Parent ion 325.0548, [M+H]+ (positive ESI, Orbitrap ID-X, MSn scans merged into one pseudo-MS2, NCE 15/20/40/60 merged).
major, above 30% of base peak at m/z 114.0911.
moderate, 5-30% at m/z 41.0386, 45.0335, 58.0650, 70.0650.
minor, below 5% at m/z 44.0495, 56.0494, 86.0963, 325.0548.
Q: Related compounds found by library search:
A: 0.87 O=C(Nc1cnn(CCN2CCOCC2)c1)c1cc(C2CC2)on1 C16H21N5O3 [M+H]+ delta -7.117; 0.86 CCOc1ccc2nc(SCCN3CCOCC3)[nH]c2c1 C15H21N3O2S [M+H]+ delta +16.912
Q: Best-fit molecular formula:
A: C14H17BrN2O2
Q: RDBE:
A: 7
Q: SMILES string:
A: OCCN(CCc1nc2cc(Br)ccc2o1)C1CC1
